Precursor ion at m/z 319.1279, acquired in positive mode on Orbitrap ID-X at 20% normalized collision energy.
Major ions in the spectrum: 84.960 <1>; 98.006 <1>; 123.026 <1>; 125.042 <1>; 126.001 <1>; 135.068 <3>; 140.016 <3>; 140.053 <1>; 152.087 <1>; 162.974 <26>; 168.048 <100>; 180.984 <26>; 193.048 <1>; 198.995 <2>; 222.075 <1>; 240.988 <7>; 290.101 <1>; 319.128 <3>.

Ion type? [M+H-H2O]+. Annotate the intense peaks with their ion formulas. 168.048 C8H10NOS+; 135.068 C8H9NO+. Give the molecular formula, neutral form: C17H21FN2O2S. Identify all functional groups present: alcohol; secondary amine; benzene ring; thiazole; aryl fluoride. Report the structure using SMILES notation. c1cc(F)ccc1C(C)(O)CNCc1cnc(C2CCCO2)s1.
